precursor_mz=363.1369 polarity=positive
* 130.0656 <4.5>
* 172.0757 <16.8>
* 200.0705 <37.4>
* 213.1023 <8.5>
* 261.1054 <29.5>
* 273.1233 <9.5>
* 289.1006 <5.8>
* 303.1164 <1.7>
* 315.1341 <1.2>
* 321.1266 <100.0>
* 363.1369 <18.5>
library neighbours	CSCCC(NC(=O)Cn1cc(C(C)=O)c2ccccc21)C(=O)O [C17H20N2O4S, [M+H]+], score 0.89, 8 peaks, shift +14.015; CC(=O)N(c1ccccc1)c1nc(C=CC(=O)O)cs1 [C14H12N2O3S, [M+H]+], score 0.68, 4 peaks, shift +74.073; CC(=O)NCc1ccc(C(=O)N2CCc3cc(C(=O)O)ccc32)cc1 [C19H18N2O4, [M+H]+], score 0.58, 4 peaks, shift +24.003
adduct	[M+H]+
neutral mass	362.1300
candidate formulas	C18H22N2O4S (-1.1 ppm), C8H24Cl2N10S (+3.6 ppm), C19H23O5P (+3.6 ppm); 55 CHNOPSFCl formulas within 5 ppm
formula	C18H22N2O4S
fragments	321.1266 C16H21N2O3S+; 273.1233 C15H17N2O3+; 261.1054 C14H17N2OS+; 200.0705 C12H10NO2+; 172.0757 C11H10NO+
class	Organic acids and derivatives > Carboxylic acids and derivatives > Amino acids, peptides, and analogues
smiles	COC(=O)C(CCSC)NC(=O)Cn1cc(C(C)=O)c2ccccc21
instrument	Orbitrap ID-X
collision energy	NCE 15%
